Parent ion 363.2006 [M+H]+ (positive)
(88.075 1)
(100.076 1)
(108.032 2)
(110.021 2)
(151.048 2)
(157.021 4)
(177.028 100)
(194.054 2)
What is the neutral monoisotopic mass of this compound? 362.1930
So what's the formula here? C16H25F3N4O2
Which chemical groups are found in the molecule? amide; tertiary amine; morpholine; pyrazole; trifluoromethyl
Please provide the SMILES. CC(C)CC(CNC(=O)c1cnn(CC(F)(F)F)c1)N1CCOCC1
MS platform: Bruker timsTOF Pro 2
Collision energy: 60 eV
CCS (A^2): 187.5
